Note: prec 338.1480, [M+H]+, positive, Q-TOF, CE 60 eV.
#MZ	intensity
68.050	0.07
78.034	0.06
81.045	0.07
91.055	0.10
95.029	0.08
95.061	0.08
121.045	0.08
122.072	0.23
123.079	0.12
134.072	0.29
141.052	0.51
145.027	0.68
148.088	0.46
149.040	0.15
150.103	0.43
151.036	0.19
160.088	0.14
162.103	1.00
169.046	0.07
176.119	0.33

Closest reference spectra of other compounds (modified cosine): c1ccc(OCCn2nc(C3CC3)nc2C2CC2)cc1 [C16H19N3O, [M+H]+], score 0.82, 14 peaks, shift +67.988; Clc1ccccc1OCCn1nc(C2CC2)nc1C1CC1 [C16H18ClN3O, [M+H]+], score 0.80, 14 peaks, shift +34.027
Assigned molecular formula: C17H18F3N3O
Functional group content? benzene ring; trifluoromethyl
Structure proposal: FC(F)(F)c1ccc(OCCn2nc(C3CC3)nc2C2CC2)cc1
Known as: 3,5-dicyclopropyl-1-{2-[4-(trifluoromethyl)phenoxy]ethyl}-1H-1,2,4-triazole
